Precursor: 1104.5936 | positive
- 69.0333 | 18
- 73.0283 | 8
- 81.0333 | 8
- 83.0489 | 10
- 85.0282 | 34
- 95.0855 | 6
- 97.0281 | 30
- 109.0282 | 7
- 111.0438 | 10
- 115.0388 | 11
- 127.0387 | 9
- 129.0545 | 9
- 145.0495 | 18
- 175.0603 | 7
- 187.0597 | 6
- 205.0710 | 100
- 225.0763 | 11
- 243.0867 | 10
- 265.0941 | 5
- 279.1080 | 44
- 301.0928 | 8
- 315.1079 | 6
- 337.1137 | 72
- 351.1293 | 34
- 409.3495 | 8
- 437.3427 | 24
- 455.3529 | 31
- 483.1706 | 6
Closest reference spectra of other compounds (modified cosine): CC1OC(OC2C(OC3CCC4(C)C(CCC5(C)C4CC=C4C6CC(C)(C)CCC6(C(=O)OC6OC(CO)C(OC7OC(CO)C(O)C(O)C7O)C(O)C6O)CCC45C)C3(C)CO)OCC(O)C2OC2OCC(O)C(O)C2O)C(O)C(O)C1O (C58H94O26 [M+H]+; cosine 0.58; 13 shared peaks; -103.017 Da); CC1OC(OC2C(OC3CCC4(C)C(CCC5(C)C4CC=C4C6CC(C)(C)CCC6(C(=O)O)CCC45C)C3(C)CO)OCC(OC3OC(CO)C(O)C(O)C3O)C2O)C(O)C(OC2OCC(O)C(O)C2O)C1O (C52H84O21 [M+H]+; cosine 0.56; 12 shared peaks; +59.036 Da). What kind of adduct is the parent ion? [M+NH4]+. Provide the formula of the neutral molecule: C54H86O22. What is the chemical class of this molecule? Prenol lipids / Terpene glycosides. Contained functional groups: carboxylic acid; ester; alcohol; glycoside. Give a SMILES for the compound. CC(=O)OC1C(O)COC(OC2C(C)OC(OC3C(OC4C(OC5CCC6(C)C(CCC7(C)C6CC=C6C8CC(C)(C)CCC8(C(=O)O)CCC67C)C5(C)CO)OC(CO)C(O)C4O)OCC(O)C3O)C(O)C2O)C1O. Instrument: Orbitrap ID-X. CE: merged NCE 15/20/60.
